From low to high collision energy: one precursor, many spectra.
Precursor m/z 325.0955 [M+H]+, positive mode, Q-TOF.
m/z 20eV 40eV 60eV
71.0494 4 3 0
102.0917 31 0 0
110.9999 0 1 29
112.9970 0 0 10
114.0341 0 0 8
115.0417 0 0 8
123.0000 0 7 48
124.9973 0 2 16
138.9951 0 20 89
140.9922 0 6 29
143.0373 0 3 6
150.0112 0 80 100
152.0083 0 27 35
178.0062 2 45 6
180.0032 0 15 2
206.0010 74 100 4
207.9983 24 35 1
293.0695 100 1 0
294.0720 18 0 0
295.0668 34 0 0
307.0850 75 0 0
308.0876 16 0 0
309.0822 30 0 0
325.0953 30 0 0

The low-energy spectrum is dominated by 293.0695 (C14H14ClN2O3+), the high-energy spectrum by 150.0112 (C8H5ClN+).
What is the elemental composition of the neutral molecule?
C15H17ClN2O4
2D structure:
COCC(O)CN(C)C(=O)c1ncoc1-c1ccccc1Cl
